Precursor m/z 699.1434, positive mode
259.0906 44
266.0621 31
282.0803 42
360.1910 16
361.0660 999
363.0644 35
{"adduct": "[2M+Na]+", "formula": "C15H18N2O3S2", "instrument": "Bruker timsTOF Pro 2", "collision_energy": "20/40/60 eV combined", "ccs": "250.6"}
